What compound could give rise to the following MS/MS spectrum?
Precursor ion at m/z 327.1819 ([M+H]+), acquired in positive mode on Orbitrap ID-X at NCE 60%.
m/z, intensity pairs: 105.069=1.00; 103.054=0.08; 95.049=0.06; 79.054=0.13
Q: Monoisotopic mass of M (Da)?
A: 326.1743
Q: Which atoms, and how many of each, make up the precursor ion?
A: C18H23N4O2+
Q: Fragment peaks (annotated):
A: 105.069 C8H9+, 103.054 C8H7+, 79.054 C6H7+
Q: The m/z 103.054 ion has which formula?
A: C8H7+
Q: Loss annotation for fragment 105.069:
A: C10H14N4O2
Q: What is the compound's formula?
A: C18H22N4O2
Q: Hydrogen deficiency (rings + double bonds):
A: 10
Q: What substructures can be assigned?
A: amide, aniline nitrogen, benzene ring, morpholine, pyrimidine
Q: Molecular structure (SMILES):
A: Cc1ccccc1CN(C)C(=O)c1ccnc(N2CCOCC2)n1
